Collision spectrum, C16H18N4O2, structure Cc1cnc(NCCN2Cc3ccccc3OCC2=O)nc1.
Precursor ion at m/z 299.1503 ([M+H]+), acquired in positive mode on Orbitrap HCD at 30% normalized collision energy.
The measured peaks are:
mass_to_charge: [56.049, 119.049, 136.087, 190.086, 281.140, 299.151]
rel: [41, 20, 27, 999, 196, 20]
label: ["C3H6N+", "C8H7O+", "C7H10N3+", "C11H12NO2+", "C16H17N4O+", "C16H19N4O2+"]
